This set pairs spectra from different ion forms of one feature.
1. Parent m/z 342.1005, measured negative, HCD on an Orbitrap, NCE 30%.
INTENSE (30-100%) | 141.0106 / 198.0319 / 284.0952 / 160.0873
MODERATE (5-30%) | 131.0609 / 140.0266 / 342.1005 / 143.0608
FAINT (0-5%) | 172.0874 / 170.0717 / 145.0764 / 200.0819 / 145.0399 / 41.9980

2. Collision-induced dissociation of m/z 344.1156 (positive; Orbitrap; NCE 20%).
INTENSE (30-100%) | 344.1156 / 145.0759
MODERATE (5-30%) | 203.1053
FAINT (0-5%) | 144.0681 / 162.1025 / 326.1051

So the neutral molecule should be 343.1078 from 342.1005 as [M-H]-, 343.1083 from 344.1156 as [M+H]+.
- what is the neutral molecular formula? C18H18ClN3O2
- Product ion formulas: from the [M-H]- precursor, 284.0952 C16H15ClN3-; 198.0319 C9H9ClNO2-; 160.0873 C9H10N3-; 141.0106 C7H6ClO-; 131.0609 C8H7N2-
- Which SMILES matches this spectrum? Cc1cc(Cl)ccc1OCC(=O)NCCc1nc2ccccc2[nH]1
- Record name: N-[2-(1H-benzimidazol-2-yl)ethyl]-2-(4-chloro-2-methylphenoxy)acetamide
